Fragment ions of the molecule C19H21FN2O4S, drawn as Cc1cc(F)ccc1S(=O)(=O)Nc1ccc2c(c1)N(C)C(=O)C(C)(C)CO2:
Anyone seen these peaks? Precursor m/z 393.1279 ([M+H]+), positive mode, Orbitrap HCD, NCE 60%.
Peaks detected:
(135.0552, 100)[C7H7N2O+] (149.0709, 5)[C8H9N2O+] (150.0786, 40)[C8H10N2O+] (163.0500, 3)[C8H7N2O2+] (205.0970, 56)[C11H13N2O2+]
